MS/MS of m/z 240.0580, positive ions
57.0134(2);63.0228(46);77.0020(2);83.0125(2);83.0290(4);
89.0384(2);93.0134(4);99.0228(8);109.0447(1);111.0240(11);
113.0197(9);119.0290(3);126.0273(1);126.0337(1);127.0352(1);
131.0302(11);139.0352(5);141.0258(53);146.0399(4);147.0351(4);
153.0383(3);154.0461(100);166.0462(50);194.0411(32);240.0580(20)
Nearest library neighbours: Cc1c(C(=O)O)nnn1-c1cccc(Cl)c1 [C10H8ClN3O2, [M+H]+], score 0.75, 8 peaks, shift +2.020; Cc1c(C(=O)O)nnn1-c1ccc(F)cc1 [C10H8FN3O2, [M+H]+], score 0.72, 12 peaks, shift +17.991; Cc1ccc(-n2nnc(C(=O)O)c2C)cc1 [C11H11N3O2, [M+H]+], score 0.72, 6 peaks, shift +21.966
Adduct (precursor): [M+H]+
Which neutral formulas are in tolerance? C10H7F2N3O2 (+0.4 ppm), C11H11FNO2P (-1.8 ppm), C12H11ClFNO (-2.5 ppm), C5H8ClF2N7 (+4.0 ppm), C13H9N3S (-4.2 ppm); 7 CHNOPSFCl formulas within 5 ppm
Which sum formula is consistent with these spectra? C10H7F2N3O2
Annotate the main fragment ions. 113.0197 C6H3F2+, 93.0134 C6H2F+
Give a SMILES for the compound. Cc1c(C(=O)O)nnn1-c1ccc(F)c(F)c1
Which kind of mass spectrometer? Orbitrap ID-X, MSn scans merged into one pseudo-MS2
CE: merged NCE 20/30/40/60
